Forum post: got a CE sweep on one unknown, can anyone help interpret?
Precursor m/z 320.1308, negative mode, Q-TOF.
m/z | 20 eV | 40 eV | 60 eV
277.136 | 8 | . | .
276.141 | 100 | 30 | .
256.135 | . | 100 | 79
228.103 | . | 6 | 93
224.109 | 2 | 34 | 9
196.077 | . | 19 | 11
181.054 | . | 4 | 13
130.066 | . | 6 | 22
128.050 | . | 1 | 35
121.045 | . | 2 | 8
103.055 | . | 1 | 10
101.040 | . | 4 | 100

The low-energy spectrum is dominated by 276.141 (C16H19FNO2-), the high-energy spectrum by 101.040 (C8H5-).
Adduct	[M-H]-
Fragments	276.141 C16H19FNO2-, 256.135 C16H18NO2-, 228.103 C14H14NO2-, 224.109 C15H14NO-, 181.054 C12H7NO-, 130.066 C9H8N-, 128.050 C9H6N-, 101.040 C8H5-
Formula	C17H20FNO4
Smiles	COC1(CC(=O)N2CCc3cc(F)c(C(=O)O)cc3C2)CCC1
